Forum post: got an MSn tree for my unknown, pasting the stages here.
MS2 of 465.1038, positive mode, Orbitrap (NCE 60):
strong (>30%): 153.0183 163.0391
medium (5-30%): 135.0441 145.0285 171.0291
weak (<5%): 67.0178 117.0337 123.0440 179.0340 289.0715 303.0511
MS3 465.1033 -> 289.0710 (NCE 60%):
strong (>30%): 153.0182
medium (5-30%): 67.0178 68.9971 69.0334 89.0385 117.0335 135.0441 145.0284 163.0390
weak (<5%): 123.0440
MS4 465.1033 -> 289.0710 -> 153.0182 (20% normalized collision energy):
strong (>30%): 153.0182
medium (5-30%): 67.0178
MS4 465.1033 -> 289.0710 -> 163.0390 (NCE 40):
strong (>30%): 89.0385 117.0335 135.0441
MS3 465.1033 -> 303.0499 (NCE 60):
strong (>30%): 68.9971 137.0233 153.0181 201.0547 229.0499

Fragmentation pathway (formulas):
C21H21O12+ -(C6H8O6)-> C15H13O6+ -(C8H8O2)-> C7H5O4+
C21H21O12+ -(C6H8O6)-> C15H13O6+ -(C6H6O3)-> C9H7O3+
C21H21O12+ -(C6H10O5)-> C15H11O7+
- Adduct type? [M+H]+
- MolecularFormula: C21H20O12
- Molecule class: Flavonoid glycosides
- Biosynthetic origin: Shikimates and Phenylpropanoids > Flavonoids
- Candidate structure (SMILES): O=C1CC(c2ccc(O)c(O)c2)Oc2cc(OC3OC(C(=O)O)C(O)C(O)C3O)cc(O)c21
- Proper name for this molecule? Eriodictyol 7-O-glucuronide
- Occurrence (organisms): Chrysanthemum x morifolium, Chrysanthemum indicum
